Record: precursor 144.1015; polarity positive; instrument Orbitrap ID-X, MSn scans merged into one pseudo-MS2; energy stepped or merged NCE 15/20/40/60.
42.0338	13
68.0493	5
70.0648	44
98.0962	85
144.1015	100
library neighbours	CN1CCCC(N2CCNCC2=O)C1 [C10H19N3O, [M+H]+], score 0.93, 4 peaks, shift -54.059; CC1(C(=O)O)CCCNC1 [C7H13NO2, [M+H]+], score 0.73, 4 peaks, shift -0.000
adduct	[M+H]+
candidate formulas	C7H13NO2 (-2.8 ppm)
formula	C7H13NO2
fragments	98.0962 C6H12N+; 70.0648 C4H8N+; 68.0493 C4H6N+; 42.0338 C2H4N+
np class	Alkaloids / Ornithine alkaloids
groups	carboxylic acid, tertiary amine, piperidine
name	1-Methylpiperidine-2-carboxylic acid
smiles	CN1CCCCC1C(=O)O
reported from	Erythrochiton brasiliensis
